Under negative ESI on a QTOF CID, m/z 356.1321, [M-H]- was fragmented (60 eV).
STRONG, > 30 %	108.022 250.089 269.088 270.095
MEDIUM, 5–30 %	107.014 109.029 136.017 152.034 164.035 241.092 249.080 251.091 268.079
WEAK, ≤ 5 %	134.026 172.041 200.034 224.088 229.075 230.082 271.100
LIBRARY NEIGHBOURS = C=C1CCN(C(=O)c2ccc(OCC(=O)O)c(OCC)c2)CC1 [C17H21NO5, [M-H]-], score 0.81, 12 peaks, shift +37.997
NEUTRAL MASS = 357.1388
FORMULA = C17H21F2NO5
RDBE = 7
GROUPS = carboxylic acid, amide, benzene ring
SMILES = CCOc1cc(C(=O)N2CCCC(F)(F)CC2)ccc1OCC(=O)O
